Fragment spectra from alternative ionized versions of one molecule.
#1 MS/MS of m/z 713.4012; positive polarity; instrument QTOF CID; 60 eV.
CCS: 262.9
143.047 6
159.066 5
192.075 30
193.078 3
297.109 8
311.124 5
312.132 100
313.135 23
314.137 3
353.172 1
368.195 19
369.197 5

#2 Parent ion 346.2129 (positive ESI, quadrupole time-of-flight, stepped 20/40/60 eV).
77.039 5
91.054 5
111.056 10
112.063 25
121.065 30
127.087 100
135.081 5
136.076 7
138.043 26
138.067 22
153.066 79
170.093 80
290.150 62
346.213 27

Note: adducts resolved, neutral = 345.2060 from 713.4012 as [2M+Na]+, 345.2056 from 346.2129 as [M+H]+.
Based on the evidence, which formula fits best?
C19H27N3O3
Annotate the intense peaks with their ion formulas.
from the [2M+Na]+ precursor, 368.195 C19H27N3NaO3+; 312.132 C15H19N3NaO3+; 192.075 C7H11N3NaO2+; 143.047 C8H8NaO+
Molecular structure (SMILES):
COc1c(C(=O)NCc2ccc(C)cc2OC(C)(C)C)c(C)nn1C
